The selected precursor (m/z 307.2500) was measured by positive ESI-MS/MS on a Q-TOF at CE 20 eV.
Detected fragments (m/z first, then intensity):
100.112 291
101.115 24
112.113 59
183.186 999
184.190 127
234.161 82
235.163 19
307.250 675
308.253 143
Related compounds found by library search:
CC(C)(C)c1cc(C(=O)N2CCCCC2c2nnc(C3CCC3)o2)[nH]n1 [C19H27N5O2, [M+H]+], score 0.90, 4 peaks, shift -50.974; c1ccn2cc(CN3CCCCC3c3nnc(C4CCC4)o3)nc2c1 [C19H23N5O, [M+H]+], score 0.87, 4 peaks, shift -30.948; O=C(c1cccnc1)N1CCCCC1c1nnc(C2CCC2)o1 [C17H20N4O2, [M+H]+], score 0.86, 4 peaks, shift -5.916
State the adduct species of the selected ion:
[M+H]+
Write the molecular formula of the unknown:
C17H30N4O
Key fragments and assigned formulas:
234.161 C13H20N3O+; 183.186 C11H23N2+; 112.113 C7H14N+; 100.112 C6H14N+
Index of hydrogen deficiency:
5
Substructures:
tertiary amine; piperidine
Identify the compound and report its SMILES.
CCN(CC)CCN1CCCCC1c1nnc(C2CCC2)o1
